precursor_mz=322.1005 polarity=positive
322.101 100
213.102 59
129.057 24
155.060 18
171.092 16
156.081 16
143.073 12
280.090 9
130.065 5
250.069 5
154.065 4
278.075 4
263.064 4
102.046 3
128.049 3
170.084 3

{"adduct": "[M+H]+", "candidate_formulas": "C8H13F2N9OS (+0.1 ppm), C18H15N3OS (-1.1 ppm), C10H17ClFN7S (-2.0 ppm), C8H21FN3O5PS (+2.7 ppm), C20H16ClNO (+3.7 ppm); 29 CHNOPSFCl formulas within 5 ppm", "formula": "C18H15N3OS", "fragments": "213.102 C13H13N2O+, 171.092 C11H11N2+, 156.081 C11H10N+, 155.060 C10H7N2+, 129.057 C9H7N+", "smiles": "CC(=O)N1N=C(c2cccs2)CC1c1ccc2ncccc2c1", "instrument": "Orbitrap ID-X, MSn scans merged into one pseudo-MS2", "collision_energy": "NCE 20/40/45/60 merged"}
